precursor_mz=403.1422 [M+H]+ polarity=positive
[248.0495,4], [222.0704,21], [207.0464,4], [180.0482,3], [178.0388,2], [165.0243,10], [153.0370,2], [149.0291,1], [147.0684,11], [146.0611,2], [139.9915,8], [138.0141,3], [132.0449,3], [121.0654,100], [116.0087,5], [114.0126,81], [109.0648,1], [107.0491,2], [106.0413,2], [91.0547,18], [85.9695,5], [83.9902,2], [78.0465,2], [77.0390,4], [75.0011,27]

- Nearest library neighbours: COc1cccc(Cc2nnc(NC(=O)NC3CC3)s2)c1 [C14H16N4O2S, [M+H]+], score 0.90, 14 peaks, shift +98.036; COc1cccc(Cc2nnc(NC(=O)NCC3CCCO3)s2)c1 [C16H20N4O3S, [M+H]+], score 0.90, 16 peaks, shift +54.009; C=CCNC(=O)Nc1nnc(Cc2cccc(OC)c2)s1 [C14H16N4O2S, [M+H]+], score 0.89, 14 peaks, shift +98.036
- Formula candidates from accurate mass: C16H26ClF3N2O2S (-1.6 ppm), C9H23ClF4N8OS (+2.2 ppm), C17H21F3N4O2S (+3.0 ppm); 166 CHNOPSFCl formulas within 10 ppm
- Candidate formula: C17H21F3N4O2S
- Main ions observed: 248.0495 C11H10N3O2S+, 139.9915 C4H2N3OS+, 114.0126 C3H4N3S+, 91.0547 C7H7+, 77.0390 C6H5+
- Please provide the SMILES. COc1cccc(Cc2nnc(NC(=O)NC(C(C)(C)C)C(F)(F)F)s2)c1
- Compound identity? 1-{5-[(3-methoxyphenyl)methyl]-1,3,4-thiadiazol-2-yl}-3-(1,1,1-trifluoro-3,3-dimethylbutan-2-yl)urea
- Instrument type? Bruker timsTOF Pro 2
- Which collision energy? 60 eV
- CCS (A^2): 199.5
